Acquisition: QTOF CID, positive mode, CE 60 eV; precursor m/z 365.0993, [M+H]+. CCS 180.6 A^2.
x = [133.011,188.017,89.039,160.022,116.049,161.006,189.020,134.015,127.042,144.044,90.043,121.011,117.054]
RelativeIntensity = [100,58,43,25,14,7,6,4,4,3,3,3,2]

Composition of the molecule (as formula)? C17H20N2O3S2. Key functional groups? amide; benzene ring; piperidine; thiazole. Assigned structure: C1CC(S(=O)(=O)CC)CCN1C(=O)c1ncsc1-c1ccccc1.
